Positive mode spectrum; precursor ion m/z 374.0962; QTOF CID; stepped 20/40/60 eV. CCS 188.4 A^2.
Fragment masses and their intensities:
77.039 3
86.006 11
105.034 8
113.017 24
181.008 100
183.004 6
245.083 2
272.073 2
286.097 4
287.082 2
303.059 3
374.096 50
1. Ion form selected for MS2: [M+H]+
2. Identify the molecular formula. C21H15N3O2S
3. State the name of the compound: 5-oxo-N-[2-(2-phenylethynyl)phenyl]-2H,3H,5H-[1,3]thiazolo[3,2-a]pyrimidine-6-carboxamide
4. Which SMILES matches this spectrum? O=C(Nc1ccccc1C#Cc1ccccc1)c1cnc2n(c1=O)CCS2
